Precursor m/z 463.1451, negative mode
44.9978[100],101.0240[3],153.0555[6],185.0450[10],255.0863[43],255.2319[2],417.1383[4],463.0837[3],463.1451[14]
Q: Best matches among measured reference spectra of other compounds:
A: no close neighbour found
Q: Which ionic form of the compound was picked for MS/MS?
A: [M+HCOO]-
Q: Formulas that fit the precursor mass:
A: C19H25ClF2N2O4 (-0.5 ppm), C18H25F3N4S2 (-0.9 ppm), C18H26O11 (-1.5 ppm), C11H22F3N8O4P (+3.6 ppm); 92 CHNOPSFCl formulas within 5 ppm
Q: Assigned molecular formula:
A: C18H26O11
Q: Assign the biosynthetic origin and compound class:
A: Terpenoids; Monoterpenoids
Q: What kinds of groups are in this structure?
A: ester, alcohol, methoxy, glycoside
Q: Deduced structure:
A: CC=C1C(OC2OC(CO)C(O)C(O)C2O)OC=C(C(=O)OC)C1CC(=O)OC
Q: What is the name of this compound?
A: oleoside dimethyl ester
Q: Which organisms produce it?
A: Fraxinus excelsior, Ligustrum lucidum and 6 more
Q: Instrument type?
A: Orbitrap ID-X
Q: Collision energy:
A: NCE 15%
